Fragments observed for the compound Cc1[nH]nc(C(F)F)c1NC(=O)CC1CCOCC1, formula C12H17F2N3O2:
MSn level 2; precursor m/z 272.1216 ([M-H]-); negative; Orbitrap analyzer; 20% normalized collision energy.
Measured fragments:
147.044; 6 C7H5N3O- / 232.109; 100 C12H14N3O2- / 252.116; 15 C12H15FN3O2- / 272.122; 4 C12H16F2N3O2-
